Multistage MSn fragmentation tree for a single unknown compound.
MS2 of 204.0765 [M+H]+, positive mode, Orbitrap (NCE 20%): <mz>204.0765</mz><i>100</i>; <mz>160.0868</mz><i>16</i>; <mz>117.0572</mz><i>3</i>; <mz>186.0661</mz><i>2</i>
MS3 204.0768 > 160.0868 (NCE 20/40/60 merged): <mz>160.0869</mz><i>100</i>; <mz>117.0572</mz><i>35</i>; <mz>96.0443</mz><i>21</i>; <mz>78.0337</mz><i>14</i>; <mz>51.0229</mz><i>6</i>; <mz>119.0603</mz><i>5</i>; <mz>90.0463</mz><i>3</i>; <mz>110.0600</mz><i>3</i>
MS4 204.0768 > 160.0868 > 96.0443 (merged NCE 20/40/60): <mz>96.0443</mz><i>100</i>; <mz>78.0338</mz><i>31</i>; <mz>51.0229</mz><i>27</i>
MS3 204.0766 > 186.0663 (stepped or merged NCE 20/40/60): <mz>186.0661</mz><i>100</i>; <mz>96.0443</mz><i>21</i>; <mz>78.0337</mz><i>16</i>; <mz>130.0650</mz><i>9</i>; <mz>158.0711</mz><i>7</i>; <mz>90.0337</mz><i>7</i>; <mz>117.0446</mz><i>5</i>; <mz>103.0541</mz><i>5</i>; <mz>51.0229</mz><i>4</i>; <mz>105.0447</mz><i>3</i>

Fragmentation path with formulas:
C10H10N3O2+ -(CO2)-> C9H10N3+
C10H10N3O2+ -(H2O)-> C10H8N3O+
FORMULA: C10H9N3O2
SMILES: Cc1c(C(=O)O)cnn1-c1ccccn1
